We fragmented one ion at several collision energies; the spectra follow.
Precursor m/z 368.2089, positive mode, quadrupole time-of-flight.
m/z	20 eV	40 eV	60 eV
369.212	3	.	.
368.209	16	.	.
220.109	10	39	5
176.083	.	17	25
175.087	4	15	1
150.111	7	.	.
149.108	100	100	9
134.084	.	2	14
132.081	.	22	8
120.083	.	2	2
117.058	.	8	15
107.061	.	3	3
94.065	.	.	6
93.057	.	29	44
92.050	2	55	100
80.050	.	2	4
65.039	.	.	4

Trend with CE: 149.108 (C9H13N2+) dominant early, 92.050 (C6H6N+) dominant late.
Question: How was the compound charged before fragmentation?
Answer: [M+H]+
Question: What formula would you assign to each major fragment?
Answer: 220.109 C11H14N3O2+; 176.083 C9H10N3O+; 175.087 C10H11N2O+; 149.108 C9H13N2+; 134.084 C8H10N2+; 132.081 C9H10N+; 117.058 C8H7N+; 93.057 C6H7N+
Question: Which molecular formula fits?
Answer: C20H25N5O2
Question: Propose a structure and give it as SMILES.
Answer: O=C(NCc1ccnc(N2CCOCC2)c1)N(Cc1ccccn1)C1CC1
Question: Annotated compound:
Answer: 1-cyclopropyl-3-{[2-(morpholin-4-yl)pyridin-4-yl]methyl}-1-[(pyridin-2-yl)methyl]urea
